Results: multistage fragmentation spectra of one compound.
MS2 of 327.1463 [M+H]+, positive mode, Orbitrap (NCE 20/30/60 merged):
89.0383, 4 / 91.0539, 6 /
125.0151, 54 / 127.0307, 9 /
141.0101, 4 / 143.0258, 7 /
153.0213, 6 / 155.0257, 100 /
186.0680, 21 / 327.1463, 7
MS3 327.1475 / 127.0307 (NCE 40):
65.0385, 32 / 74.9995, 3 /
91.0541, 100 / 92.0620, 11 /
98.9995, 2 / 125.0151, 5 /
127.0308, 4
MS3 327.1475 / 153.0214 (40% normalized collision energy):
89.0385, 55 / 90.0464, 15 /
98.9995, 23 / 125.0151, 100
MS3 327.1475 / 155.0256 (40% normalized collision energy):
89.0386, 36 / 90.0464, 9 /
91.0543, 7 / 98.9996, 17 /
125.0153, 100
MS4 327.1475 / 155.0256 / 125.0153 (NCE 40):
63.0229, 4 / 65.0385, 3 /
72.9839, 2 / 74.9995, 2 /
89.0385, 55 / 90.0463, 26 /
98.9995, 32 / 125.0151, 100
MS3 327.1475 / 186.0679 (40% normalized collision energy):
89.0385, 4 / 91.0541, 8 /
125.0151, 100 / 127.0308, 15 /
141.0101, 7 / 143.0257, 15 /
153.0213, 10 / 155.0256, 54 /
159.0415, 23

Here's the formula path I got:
C16H24ClN2O3+, minus C9H16N2O3 gives C7H8Cl+
C16H24ClN2O3+, minus C8H16N2O2 gives C8H8ClO+, minus CH2O gives C7H6Cl+
C16H24ClN2O3+, minus C7H11NO2 gives C9H13ClNO+
- Suggest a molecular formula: C16H23ClN2O3
- Putative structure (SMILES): COc1ccc(Cl)cc1CN(C)C(=O)NC1CCCOCC1
